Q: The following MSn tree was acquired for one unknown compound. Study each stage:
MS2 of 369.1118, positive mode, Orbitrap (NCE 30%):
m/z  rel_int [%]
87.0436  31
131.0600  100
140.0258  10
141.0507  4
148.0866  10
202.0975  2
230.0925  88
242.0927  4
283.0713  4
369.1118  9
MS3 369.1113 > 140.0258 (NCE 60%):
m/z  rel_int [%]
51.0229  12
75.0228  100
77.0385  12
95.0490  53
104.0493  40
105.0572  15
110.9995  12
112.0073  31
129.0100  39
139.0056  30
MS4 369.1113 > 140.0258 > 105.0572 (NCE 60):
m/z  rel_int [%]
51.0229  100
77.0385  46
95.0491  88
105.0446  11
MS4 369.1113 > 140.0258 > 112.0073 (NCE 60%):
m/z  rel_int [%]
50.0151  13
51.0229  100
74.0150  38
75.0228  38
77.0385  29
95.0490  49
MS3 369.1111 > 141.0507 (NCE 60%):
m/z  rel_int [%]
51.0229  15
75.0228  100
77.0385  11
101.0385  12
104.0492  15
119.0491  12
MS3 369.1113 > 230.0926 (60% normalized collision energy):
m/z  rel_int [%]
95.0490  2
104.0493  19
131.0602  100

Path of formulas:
C19H18ClN4O2+ -(C12H11N3O2)-> C7H7ClN+ -(Cl)-> C7H7N+
C19H18ClN4O2+ -(C12H11N3O2)-> C7H7ClN+ -(CH2N)-> C6H5Cl+
C19H18ClN4O2+ -(C7H6ClN)-> C12H12N3O2+
{"adduct": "[M+H]+", "formula": "C19H17ClN4O2", "smiles": "O=C(NCc1nc2ccccc2[nH]1)C1CC(=O)N(c2ccc(Cl)cc2)C1"}
